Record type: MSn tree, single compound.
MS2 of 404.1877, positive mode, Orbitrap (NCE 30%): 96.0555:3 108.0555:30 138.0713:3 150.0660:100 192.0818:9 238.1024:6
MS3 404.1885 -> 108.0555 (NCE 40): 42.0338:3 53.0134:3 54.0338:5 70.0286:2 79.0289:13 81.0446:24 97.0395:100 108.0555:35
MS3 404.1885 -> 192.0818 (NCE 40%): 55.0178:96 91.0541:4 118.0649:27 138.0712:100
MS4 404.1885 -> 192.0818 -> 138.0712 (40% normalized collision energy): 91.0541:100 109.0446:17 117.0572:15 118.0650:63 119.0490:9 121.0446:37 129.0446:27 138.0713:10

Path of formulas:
C23H23FN5O+ -(C18H17FN2O)-> C5H6N3+
C23H23FN5O+ -(C12H12N4)-> C11H11FNO+ -(C3H2O)-> C8H9FN+
- What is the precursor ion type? [M+H]+
- What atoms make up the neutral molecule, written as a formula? C23H22FN5O
- Which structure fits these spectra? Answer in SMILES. c1cc(C(CNC(=O)CCNc2ncccn2)c2c[nH]c3ccccc23)ccc1F
- Name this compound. N-(2-(4-fluorophenyl)-2-(1H-indol-3-yl)ethyl)-3-(2-pyrimidinylamino)propanamide
